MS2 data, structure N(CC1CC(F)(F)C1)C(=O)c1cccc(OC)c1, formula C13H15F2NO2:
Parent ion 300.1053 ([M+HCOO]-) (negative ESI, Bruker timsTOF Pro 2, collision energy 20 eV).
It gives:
strong (>30%): 214.086 [C13H12NO2-] 234.093 [C13H13FNO2-] 254.100 [C13H14F2NO2-]
medium (5-30%): 186.093 [C12H12NO-] 199.064 [C12H9NO2-]
weak (<5%): 198.054
